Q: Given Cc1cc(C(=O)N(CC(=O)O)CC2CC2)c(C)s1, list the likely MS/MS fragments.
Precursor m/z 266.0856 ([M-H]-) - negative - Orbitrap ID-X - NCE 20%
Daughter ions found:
intense, >30% | 266.085, 222.095, 165.074
moderate, 5-30% | 188.108, 167.041, 111.027, 168.048, 207.072
